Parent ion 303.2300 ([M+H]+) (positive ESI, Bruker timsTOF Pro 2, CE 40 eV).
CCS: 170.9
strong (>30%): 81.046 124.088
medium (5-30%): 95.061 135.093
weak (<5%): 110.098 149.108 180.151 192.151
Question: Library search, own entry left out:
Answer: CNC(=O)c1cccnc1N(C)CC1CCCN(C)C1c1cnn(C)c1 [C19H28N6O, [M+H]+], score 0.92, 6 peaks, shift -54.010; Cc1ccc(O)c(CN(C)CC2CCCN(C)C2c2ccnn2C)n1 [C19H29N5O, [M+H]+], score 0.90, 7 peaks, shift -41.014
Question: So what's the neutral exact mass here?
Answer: 302.2219
Question: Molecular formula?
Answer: C16H26N6
Question: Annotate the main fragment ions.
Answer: 192.151 C11H18N3+; 135.093 C8H11N2+; 124.088 C6H10N3+; 95.061 C5H7N2+; 81.046 C4H5N2+
Question: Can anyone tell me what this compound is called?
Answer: [(1H-imidazol-2-yl)methyl](methyl){[(2R,3S)-1-methyl-2-(1-methyl-1H-pyrazol-4-yl)piperidin-3-yl]methyl}amine
Question: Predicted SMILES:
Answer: CN(Cc1ncc[nH]1)CC1CCCN(C)C1c1cnn(C)c1
